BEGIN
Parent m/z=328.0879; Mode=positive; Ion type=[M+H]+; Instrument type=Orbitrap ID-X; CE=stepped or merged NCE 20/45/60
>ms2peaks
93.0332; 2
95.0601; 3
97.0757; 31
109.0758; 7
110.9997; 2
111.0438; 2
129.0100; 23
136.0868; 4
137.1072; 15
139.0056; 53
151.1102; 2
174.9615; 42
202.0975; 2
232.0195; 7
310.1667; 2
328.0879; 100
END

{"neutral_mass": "327.0808", "fragments": "174.9615 C6H4ClO2S+, 137.1072 C8H13N2+, 97.0757 C5H9N2+", "formula": "C14H18ClN3O2S", "smiles": "CC(Cn1nc(C)cc1C)NS(=O)(=O)c1ccc(Cl)cc1", "name": "4-chloro-N-[2-(3,5-dimethyl-1H-pyrazol-1-yl)-1-methylethyl]benzenesulfonamide"}
